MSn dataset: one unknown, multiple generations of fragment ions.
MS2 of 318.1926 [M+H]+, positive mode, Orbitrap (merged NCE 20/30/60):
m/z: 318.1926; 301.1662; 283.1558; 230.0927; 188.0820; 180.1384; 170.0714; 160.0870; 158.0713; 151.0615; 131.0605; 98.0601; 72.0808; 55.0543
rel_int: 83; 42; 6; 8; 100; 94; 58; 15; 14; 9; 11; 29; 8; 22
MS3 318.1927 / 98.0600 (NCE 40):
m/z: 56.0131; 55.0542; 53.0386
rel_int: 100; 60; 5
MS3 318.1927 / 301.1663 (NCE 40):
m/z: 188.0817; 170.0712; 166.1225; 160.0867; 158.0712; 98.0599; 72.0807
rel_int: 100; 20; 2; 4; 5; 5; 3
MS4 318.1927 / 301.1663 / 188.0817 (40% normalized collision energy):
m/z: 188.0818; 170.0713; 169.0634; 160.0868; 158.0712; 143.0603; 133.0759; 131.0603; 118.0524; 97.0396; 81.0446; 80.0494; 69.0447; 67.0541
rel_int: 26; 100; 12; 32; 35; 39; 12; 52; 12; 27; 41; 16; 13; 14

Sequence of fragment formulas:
C16H24N5O2+, minus C11H16N4O gives C5H8NO+
C16H24N5O2+, minus H3N gives C16H21N4O2+, minus C6H11NO gives C10H10N3O+
{"formula": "C16H23N5O2", "smiles": "NC(=O)c1nccnc1N1CCC(CC(=O)N2CCCC2)CC1"}
